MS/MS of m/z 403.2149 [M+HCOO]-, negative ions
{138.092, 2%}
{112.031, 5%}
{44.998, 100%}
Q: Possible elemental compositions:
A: C20H27FN4O (-0.5 ppm), C11H30N6O7 (-2.5 ppm), C23H26N4 (+2.7 ppm), C13H24F2N10 (+3.8 ppm), C15H30N6O2S (+4.5 ppm); 16 CHNOPSFCl formulas within 5 ppm
Q: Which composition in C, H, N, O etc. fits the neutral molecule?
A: C20H27FN4O
Q: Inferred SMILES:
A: O=C(NC12CCCC1N(c1cc(F)ncn1)CCC2)C1CC2CCCC21
Q: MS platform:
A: Orbitrap ID-X
Q: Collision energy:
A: NCE 60%
